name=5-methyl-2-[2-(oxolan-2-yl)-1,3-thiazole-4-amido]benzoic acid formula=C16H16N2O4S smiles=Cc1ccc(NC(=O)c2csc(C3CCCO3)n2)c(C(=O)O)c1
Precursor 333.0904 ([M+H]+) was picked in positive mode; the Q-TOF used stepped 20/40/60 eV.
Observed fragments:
[71.0492, 26]; [106.0656, 15]; [111.9854, 13]; [134.0606, 63]
[182.0275, 55]; [297.0694, 17]; [315.0802, 100]; [333.0905, 18]
